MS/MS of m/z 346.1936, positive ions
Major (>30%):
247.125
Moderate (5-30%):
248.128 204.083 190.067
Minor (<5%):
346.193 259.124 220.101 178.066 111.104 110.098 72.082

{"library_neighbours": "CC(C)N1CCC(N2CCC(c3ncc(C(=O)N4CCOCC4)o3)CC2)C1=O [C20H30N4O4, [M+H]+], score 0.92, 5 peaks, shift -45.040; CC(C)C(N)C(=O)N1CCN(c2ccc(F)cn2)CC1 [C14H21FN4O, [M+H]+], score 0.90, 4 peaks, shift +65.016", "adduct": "[M+H]+", "formula": "C19H24FN3O2", "fragments": "247.125 C14H16FN2O+, 204.083 C12H11FNO+, 190.067 C11H9FNO+, 111.104 C7H13N+, 72.082 C4H10N+", "smiles": "CC(C)N1CCC(N2CCC(c3noc4cc(F)ccc34)CC2)C1=O", "instrument": "Bruker timsTOF Pro 2", "collision_energy": "40 eV", "ccs": "185.8"}
